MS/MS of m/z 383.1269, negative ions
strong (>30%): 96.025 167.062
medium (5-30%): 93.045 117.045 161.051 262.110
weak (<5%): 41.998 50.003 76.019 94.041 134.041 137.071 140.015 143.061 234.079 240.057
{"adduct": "[M-H]-", "neutral_mass": "384.1346", "formula": "C18H17FN6O3", "fragments": "161.051 C9H6FN2-; 117.045 C7H5N2-; 96.025 C5H3FN-; 76.019 C5H2N-", "groups": "carboxylic acid, amide, pyridine, aryl fluoride", "smiles": "c1ncc(C(=O)O)cc1-n1cc(CCN(CC)C(=O)c2cncc(F)c2)nn1", "instrument": "Orbitrap ID-X", "collision_energy": "60% (normalized)"}
